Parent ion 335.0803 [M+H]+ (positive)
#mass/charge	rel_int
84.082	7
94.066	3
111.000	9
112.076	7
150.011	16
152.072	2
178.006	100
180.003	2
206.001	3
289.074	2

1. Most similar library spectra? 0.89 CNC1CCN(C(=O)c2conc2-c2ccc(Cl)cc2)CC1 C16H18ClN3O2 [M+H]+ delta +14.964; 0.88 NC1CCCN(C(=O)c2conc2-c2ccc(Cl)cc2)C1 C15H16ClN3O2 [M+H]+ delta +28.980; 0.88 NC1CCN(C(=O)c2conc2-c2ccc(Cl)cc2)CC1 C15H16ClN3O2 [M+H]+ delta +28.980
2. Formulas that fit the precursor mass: C9H21Cl2N4O3P (+0.6 ppm), C16H15ClN2O4 (+3.0 ppm), C15H15N2O5P (+3.5 ppm), C14H17ClF2N2OS (+3.6 ppm); 101 CHNOPSFCl formulas within 10 ppm
3. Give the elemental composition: C16H15ClN2O4
4. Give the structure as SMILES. O=C(O)C1CCCN(C(=O)c2cc(-c3cccc(Cl)c3)no2)C1
5. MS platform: Bruker timsTOF Pro 2
6. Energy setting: 40 eV
7. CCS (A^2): 179.7
